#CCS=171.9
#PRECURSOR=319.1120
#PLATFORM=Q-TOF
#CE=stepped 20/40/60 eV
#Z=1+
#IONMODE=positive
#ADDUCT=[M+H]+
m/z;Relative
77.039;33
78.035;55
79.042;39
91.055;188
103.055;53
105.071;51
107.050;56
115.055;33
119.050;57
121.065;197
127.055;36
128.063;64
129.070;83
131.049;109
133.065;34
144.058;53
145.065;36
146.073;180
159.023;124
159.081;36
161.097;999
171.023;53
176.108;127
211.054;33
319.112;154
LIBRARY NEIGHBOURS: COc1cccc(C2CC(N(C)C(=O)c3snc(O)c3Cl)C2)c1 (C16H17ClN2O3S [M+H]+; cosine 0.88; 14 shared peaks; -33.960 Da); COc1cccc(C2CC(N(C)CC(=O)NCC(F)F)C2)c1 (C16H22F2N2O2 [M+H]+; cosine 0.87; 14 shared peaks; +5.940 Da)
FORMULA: C16H18N2O3S
GROUPS: methoxy, sulfonamide, benzene ring, pyridine
SMILES: COc1ccc(C(NS(=O)(=O)c2cccnc2)C2CC2)cc1
